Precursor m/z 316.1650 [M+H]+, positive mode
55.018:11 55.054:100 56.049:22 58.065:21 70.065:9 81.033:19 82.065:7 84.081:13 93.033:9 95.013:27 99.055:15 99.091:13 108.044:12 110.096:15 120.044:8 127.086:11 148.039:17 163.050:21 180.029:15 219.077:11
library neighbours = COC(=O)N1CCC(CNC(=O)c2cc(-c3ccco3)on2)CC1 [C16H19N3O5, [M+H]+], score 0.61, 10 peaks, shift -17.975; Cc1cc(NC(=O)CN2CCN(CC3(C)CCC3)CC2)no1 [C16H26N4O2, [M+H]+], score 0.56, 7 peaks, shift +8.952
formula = C17H21N3O3
fragments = 163.050 C8H7N2O2+; 148.039 C8H6NO2+; 110.096 C7H12N+; 99.091 C5H11N2+; 81.033 C5H5O+; 58.065 C3H8N+; 56.049 C3H6N+; 55.054 C4H7+
groups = amide; tertiary amine; furan
name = (4-cyclobutyl-1,4-diazepan-1-yl)(5-(furan-2-yl)isoxazol-3-yl)methanone
smiles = O=C(c1cc(-c2ccco2)on1)N1CCCN(C2CCC2)CC1
instrument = Orbitrap ID-X
collision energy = NCE 60
